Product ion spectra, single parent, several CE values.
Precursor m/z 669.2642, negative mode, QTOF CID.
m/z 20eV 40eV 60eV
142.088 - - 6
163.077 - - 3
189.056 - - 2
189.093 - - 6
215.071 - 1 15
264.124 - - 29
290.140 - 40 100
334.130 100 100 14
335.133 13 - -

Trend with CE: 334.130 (C17H20NO6-) dominant early, 290.140 (C16H20NO4-) dominant late.
Give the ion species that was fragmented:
[2M-H]-
Propose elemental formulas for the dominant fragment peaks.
334.130 C17H20NO6-; 290.140 C16H20NO4-; 264.124 C14H18NO4-; 215.071 C13H11O3-
Which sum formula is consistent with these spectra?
C17H21NO6
Translate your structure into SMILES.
O(C)CCN1C(=O)CCC(C(=O)O)C1c1cccc2c1OCCO2
